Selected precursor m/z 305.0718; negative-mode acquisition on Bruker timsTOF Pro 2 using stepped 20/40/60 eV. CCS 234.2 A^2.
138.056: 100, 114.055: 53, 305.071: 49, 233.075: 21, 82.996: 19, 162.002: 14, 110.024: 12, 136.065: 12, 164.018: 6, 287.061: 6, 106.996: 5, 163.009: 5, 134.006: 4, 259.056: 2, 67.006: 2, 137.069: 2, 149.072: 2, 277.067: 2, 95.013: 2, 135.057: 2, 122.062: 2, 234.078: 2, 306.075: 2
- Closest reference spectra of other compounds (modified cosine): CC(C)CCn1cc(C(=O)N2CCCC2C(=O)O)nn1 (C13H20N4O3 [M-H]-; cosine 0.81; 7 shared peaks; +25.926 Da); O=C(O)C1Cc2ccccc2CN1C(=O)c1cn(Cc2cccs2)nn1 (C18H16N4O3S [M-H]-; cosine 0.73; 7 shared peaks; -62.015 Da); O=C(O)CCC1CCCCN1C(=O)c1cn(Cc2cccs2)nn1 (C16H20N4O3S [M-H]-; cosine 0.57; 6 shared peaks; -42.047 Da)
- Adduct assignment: [M-H]-
- Composition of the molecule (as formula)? C13H14N4O3S
- Which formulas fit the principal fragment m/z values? 287.061 C13H11N4O2S-; 114.055 C5H8NO2-; 110.024 C5H4NO2-; 82.996 C4H3S-
- Anyone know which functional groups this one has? carboxylic acid; amide; pyrrolidine; thiophene
- What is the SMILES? O=C(O)C1CCCN1C(=O)c1cn(Cc2cccs2)nn1
- Structure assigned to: (2R)-1-{1-[(thiophen-2-yl)methyl]-1H-1,2,3-triazole-4-carbonyl}pyrrolidine-2-carboxylic acid
